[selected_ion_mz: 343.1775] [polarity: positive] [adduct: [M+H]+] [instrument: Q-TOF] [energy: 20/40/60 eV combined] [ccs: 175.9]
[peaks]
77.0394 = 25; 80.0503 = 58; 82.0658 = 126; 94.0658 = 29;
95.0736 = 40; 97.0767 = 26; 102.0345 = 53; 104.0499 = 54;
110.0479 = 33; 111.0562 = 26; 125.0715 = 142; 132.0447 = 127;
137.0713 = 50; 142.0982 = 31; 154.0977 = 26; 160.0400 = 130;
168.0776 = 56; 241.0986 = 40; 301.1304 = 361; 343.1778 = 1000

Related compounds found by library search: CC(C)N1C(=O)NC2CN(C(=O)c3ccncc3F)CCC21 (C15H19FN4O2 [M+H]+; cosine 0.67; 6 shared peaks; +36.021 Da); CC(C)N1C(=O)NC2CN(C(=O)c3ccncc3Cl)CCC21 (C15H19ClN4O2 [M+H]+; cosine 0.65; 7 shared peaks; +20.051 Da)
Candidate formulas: C18H22N4O3 (+3.0 ppm), C23H22N2O (-8.7 ppm), C11H27FN6OS2 (+8.9 ppm); 46 CHNOPSFCl formulas within 10 ppm
What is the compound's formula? C18H22N4O3
From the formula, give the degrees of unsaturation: 10
What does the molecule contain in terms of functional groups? amide, nitrile, urea, benzene ring, piperidine
Proposed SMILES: CC(C)N1C(=O)NC2CN(C(=O)COc3ccccc3C#N)CCC21
